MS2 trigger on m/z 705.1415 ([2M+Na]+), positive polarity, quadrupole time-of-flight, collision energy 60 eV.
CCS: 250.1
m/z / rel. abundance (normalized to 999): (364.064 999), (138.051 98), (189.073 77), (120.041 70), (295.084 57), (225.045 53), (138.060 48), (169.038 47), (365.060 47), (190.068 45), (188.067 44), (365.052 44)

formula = C15H19NO4S2
fragments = 188.067 C9H11NNaO2+
smiles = CCOc1ccc(NS(=O)(=O)c2ccc(CC)s2)cc1CO
name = N-[4-ethoxy-3-(hydroxymethyl)phenyl]-5-ethylthiophene-2-sulfonamide
